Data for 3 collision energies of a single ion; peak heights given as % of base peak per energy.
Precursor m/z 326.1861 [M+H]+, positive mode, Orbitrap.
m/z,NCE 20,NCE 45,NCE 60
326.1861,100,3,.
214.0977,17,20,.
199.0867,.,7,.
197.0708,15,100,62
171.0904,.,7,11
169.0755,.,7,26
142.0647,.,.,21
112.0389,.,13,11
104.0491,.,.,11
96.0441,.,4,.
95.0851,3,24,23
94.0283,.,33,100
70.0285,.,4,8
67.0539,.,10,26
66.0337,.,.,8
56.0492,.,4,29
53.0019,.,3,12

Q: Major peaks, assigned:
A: 214.0977 C12H12N3O+; 197.0708 C12H9N2O+; 171.0904 C11H11N2+; 169.0755 C11H9N2+; 104.0491 C7H6N+; 95.0851 C7H11+; 67.0539 C5H7+; 56.0492 C3H6N+
Q: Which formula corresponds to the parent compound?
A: C19H23N3O2
Q: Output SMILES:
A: Cc1nc(-c2ccccc2)ncc1C(=O)NC1CCC(CO)CC1
